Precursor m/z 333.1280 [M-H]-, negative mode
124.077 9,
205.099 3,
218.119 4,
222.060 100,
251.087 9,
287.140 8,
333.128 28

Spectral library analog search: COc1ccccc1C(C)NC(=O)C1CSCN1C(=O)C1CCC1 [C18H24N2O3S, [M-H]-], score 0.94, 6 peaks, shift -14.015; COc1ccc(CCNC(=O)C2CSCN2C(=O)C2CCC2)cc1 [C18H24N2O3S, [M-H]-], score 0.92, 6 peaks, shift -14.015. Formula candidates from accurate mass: C11H21F3N2O6 (+0.3 ppm), C17H22N2O3S (+0.5 ppm), C14H23ClF4O2 (+9.0 ppm); 61 CHNOPSFCl formulas within 10 ppm. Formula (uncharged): C17H22N2O3S. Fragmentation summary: 287.140 C16H19N2O3-, 251.087 C12H15N2O2S-, 222.060 C11H12NO2S-, 218.119 C13H16NO2-, 124.077 C7H10NO-. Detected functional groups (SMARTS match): amide, thioether, furan. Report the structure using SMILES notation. O=C(NC1CCCc2occc21)C1CSCN1C(=O)C1CCC1. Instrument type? Bruker timsTOF Pro 2. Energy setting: 20 eV. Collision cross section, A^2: 178.0.
